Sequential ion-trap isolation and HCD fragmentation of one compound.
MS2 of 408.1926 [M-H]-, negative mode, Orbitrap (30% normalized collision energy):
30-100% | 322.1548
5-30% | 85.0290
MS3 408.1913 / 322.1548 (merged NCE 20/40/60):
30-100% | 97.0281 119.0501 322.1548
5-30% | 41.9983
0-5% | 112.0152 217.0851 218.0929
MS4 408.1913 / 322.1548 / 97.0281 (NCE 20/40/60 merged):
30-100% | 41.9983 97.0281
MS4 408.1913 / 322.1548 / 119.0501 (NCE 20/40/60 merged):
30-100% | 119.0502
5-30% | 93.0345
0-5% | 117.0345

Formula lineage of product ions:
C23H26N3O4-, minus C4H6O2 gives C19H20N3O2-, minus C16H17O gives C3H3N3O-
C23H26N3O4-, minus C4H6O2 gives C19H20N3O2-, minus C11H13N3O gives C8H7O-
{"formula": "C23H27N3O4", "class": "Benzenoids > Benzene and substituted derivatives > Phenoxyacetic acid derivatives", "smiles": "Cc1ccc(Cn2nc(CCCc3ccc(OC(C)(C)C(=O)O)cc3)[nH]c2=O)cc1"}
